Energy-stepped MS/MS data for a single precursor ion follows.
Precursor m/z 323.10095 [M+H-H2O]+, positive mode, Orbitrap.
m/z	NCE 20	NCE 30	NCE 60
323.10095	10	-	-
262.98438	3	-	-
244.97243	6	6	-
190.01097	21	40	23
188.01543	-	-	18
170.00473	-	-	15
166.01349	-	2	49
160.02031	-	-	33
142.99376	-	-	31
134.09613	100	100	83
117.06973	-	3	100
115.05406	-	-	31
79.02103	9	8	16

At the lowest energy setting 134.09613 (C9H12N+) is the base peak; at the highest, 117.06973 (C9H9+) is.
Question: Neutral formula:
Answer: C16H15F3N2O3
Question: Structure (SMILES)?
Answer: CC(O)(CNC(=O)c1c[nH]c(=O)c(C(F)(F)F)c1)c1ccccc1
